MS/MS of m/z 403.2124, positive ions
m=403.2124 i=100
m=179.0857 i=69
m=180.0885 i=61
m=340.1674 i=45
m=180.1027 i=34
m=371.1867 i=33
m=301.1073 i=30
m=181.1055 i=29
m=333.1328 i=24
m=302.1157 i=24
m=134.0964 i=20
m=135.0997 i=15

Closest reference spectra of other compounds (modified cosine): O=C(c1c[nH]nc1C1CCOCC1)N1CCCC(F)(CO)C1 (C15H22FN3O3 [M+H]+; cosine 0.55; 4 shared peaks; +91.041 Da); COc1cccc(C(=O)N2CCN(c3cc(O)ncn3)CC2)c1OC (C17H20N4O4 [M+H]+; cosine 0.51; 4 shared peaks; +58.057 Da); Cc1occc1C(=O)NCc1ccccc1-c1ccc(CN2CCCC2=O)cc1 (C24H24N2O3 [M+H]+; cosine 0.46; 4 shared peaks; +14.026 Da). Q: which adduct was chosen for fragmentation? [M+H]+. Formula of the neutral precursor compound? C23H30O6. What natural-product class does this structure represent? Shikimates and Phenylpropanoids; Lignans; Dibenzocyclooctadienes lignans. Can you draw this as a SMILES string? C1(C)Cc2cc(OC)c(OC)c(O)c2-c2c(cc(OC)c(OC)c2OC)CC1C. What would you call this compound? Schisanhenol. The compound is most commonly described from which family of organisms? Schisandraceae. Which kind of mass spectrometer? Orbitrap ID-X. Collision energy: NCE 20%.
